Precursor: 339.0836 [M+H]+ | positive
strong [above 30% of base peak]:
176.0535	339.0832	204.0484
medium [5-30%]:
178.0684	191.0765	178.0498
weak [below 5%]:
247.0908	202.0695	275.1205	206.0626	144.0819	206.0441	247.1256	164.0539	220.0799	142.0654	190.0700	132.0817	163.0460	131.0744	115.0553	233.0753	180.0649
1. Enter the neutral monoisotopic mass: 338.0759
2. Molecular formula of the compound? C15H18N2O3S2
3. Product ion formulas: 275.1205 C15H19N2OS+, 247.0908 C13H15N2OS+, 204.0484 C11H10NOS+, 178.0684 C10H12NS+, 176.0535 C10H10NS+
4. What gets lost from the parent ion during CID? O2S (sulfur dioxide) to 275.1205
5. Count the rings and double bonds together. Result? 8
6. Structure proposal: Cc1cc(C)c2c(C)c(C(=O)N3CCS(=O)(=O)CC3)sc2n1
7. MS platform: Bruker timsTOF Pro 2
8. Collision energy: 40 eV
9. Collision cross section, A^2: 181.8
